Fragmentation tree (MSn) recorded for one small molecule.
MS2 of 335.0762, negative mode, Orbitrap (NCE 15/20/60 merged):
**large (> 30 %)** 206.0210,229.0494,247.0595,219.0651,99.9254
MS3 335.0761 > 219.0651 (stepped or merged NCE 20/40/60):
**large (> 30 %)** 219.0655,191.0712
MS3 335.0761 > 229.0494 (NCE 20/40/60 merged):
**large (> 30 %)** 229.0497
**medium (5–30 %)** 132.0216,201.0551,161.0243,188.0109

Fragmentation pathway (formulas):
C16H15O8- -(C4H4O4)-> C12H11O4-
C16H15O8- -(C3H6O4)-> C13H9O4-
ADDUCT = [M-H]-
FORMULA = C16H16O8
CLASS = Naphthopyranones
SMILES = CC1OC(CC(=O)O)CC2(O)C(=O)c3cccc(O)c3C(=O)C12O
NAME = Nanaomycin F
